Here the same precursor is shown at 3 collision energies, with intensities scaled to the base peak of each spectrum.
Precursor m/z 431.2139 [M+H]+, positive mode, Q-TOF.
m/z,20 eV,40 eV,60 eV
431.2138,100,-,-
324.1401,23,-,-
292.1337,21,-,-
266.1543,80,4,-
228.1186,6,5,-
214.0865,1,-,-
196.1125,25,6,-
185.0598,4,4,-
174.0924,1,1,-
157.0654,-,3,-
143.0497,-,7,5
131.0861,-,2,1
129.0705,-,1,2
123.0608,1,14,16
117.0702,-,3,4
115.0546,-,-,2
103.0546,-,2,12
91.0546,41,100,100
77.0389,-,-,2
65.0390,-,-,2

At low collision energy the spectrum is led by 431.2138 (C27H28FN2O2+); at high energy, 91.0546 (C7H7+) takes over.
Fragmentation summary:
324.1401 C20H19FNO2+, 292.1337 C19H18NO2+, 266.1543 C18H20NO+, 196.1125 C14H14N+, 123.0608 C8H8F+, 103.0546 C8H7+, 91.0546 C7H7+
Which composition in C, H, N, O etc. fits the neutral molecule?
C27H27FN2O2
In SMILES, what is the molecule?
O=C(NCCc1ccc(F)cc1)C1CCC(=O)N(Cc2ccccc2)C1c1ccccc1
Which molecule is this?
1-benzyl-N-[2-(4-fluorophenyl)ethyl]-6-oxo-2-phenylpiperidine-3-carboxamide
